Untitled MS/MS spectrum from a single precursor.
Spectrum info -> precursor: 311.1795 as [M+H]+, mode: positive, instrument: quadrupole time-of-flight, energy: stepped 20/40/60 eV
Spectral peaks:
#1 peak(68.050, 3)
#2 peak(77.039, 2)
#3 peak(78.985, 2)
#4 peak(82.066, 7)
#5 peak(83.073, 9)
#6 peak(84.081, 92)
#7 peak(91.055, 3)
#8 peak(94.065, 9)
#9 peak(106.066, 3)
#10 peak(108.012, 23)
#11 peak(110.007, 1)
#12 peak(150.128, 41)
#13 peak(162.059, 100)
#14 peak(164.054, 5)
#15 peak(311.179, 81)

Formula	C16H26N2O2S
Groups	aniline nitrogen, sulfonamide, benzene ring, piperidine
Name	N-(4-butylphenyl)-1-methanesulfonylpiperidin-4-amine
Smiles	CCCCc1ccc(NC2CCN(S(C)(=O)=O)CC2)cc1
